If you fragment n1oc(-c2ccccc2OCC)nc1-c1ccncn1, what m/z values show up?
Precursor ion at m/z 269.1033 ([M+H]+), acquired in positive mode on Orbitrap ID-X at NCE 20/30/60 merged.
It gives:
65.0387 31
93.0337 10
121.0285 90
121.0646 30
122.0351 10
149.0596 16
241.0721 48
269.1034 100
